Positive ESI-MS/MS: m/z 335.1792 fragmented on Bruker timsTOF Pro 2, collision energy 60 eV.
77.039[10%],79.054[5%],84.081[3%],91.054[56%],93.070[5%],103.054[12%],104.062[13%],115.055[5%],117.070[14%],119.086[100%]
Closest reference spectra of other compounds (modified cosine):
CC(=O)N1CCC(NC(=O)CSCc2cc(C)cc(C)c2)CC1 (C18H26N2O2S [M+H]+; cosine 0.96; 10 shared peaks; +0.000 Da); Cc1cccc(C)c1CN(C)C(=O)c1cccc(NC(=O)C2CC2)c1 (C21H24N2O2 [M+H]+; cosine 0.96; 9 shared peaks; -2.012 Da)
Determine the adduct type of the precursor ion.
[M+H]+
Candidate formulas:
C18H26N2O2S (+1.3 ppm), C20H27ClO2 (+5.9 ppm), C11H23FN8OS (+5.9 ppm), C20H24F2O2 (-7.5 ppm), C10H23ClN10O (-7.7 ppm); 39 CHNOPSFCl formulas within 10 ppm
Elemental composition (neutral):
C18H26N2O2S
What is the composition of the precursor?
C18H27N2O2S+
Any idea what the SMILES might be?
CC(=O)NC1CCCN(C(=O)CSCc2cc(C)ccc2C)C1
